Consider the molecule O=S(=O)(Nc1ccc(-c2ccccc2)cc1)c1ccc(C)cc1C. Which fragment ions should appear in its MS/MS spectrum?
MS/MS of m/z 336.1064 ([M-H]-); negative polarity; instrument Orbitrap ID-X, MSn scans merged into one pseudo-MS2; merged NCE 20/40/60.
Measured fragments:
336.1065;1.00 (C20H18NO2S-)
272.1444;0.42
168.0818;0.88 (C12H10N-)
167.0735;0.21 (C12H9N-)
166.0662;0.58 (C12H8N-)
151.0221;0.42 (C8H7OS-)
141.0712;0.04
123.0275;0.29 (C7H7S-)
122.0196;0.03 (C7H6S-)
121.0652;0.03
115.0555;0.15
92.0507;0.06 (C6H6N-)
